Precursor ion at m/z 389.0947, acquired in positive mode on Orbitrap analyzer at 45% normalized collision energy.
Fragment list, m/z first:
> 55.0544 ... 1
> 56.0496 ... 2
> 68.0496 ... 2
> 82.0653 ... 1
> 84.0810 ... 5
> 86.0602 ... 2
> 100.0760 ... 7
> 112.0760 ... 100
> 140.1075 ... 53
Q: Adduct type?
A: [M+H]+
Q: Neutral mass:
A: 388.0860
Q: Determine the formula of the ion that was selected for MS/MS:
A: C16H22ClN2O5S+
Q: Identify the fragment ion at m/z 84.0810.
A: C5H10N+
Q: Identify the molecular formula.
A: C16H21ClN2O5S
Q: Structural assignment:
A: Cc1c(Cl)cc(C(=O)O)cc1S(=O)(=O)NCC1(N2CCOCC2)CC1
